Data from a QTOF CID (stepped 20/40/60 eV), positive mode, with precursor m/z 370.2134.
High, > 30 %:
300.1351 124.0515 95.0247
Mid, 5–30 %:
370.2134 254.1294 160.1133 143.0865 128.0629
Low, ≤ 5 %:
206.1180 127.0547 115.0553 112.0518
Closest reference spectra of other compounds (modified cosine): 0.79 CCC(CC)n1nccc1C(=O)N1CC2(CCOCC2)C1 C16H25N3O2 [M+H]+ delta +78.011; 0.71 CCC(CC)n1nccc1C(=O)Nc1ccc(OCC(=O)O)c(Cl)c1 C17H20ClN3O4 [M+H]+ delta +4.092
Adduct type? [M+H]+
What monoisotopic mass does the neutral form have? 369.2052
Proposed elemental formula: C21H27N3O3
Parent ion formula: C21H28N3O3+
Structure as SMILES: CCC(CC)n1nccc1C(=O)N1CCC(C(=O)O)(c2ccccc2)CC1
